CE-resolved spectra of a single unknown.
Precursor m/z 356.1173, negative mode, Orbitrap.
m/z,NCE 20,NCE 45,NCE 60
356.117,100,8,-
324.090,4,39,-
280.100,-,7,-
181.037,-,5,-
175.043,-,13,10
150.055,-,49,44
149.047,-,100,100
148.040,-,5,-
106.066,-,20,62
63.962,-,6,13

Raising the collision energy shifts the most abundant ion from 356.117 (C16H22NO6S-) to 149.047 (C8H7NO2-).
{"adduct": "[M-H]-", "fragments": "324.090 C15H18NO5S-; 175.043 C7H11O3S-; 150.055 C8H8NO2-; 149.047 C8H7NO2-; 106.066 C7H8N-; 63.962 O2S-", "formula": "C16H23NO6S", "smiles": "COC(CS(=O)(=O)Nc1ccc(C(=O)O)cc1C)C1CCOCC1"}
